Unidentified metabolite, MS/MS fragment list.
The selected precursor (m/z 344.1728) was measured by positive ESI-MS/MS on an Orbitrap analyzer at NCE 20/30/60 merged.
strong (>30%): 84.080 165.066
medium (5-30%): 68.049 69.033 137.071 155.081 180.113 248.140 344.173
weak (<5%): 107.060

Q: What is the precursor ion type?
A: [M+H]+
Q: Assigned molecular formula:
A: C17H21N5O3
Q: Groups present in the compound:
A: amide; piperidine; pyrimidine
Q: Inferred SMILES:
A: c1(=O)c(C)c(C)ncn1CC(=O)N1CCCC(Oc2ncccn2)C1
